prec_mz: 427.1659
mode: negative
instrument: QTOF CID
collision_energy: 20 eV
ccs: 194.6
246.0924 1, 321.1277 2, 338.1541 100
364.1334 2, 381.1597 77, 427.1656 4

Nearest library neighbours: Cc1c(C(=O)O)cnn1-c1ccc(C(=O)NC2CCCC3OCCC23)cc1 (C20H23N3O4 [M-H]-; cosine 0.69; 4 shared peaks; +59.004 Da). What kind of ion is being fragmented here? [M+HCOO]-. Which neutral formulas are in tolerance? C22H26ClF3 (+0.5 ppm), C17H26N4O4S (+0.6 ppm), C24H27ClO2 (-5.9 ppm), C12H24ClFN8O3 (+8.6 ppm), C22H26N2O2S (-9.9 ppm); 91 CHNOPSFCl formulas within 10 ppm. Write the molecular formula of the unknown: C17H26N4O4S. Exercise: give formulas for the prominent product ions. 381.1597 C17H25N4O4S-; 338.1541 C16H24N3O3S-. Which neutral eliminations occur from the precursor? CH2O2 (formic acid from the adduct) to 381.1597. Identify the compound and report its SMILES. CCS(=O)(=O)N1CCC(NC(=O)C(Cc2ccccc2)NC(N)=O)CC1.
